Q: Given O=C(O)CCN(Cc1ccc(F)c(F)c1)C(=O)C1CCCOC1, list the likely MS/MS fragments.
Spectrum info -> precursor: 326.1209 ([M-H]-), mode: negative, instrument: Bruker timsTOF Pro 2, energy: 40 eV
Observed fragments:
99.047 6
110.061 9
113.021 43
127.037 4
140.031 19
168.026 17
196.060 3
224.088 52
254.100 100
Collision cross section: 179.2
